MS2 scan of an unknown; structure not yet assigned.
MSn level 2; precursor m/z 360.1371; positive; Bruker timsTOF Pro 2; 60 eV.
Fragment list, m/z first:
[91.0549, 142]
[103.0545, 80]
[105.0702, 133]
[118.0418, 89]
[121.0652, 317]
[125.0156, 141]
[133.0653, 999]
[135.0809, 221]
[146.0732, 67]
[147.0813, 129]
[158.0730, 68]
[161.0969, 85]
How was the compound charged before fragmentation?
[M+H]+
Best-fit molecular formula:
C20H22ClNO3
Elucidated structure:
COc1ccc(C2(C(=O)NCc3ccccc3Cl)CCOCC2)cc1
